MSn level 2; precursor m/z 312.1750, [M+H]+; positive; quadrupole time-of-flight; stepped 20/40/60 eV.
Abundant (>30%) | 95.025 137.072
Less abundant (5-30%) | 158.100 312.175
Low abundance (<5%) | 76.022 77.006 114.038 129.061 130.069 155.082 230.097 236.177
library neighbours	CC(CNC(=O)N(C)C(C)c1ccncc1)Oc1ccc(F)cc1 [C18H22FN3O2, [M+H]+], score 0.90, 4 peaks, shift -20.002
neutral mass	311.1667
candidate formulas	C15H25N3O2S (+3.1 ppm), C12H29N3O2S2 (-7.7 ppm), C17H26ClNO2 (+8.1 ppm), C8H22FN9OS (+8.1 ppm), C16H26NO3P (+8.7 ppm); 25 CHNOPSFCl formulas within 10 ppm
formula	C15H25N3O2S
fragments	158.100 C8H16NS+, 137.072 C7H9N2O+, 95.025 C4H3N2O+
rdbe	5
groups	amide, pyrazole
smiles	CCC1(CC)CN(C(=O)c2cnn(C(C)C)c2)CCS1=O
